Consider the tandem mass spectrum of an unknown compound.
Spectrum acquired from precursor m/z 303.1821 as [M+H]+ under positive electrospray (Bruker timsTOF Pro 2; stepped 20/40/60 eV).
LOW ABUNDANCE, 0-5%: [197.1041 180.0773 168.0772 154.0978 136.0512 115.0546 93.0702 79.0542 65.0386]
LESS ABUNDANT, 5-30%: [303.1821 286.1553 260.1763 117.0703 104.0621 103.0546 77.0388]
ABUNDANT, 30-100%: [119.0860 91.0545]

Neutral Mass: 302.1743
Fragments: 119.0860 C9H11+, 117.0703 C9H9+, 91.0545 C7H7+
Formula: C16H22N4O2
Rdbe: 8
Smiles: CCc1ccccc1CNC(=O)Nc1ccn(CCOC)n1
Name: 1-[(2-ethylphenyl)methyl]-3-[1-(2-methoxyethyl)-1H-pyrazol-3-yl]urea
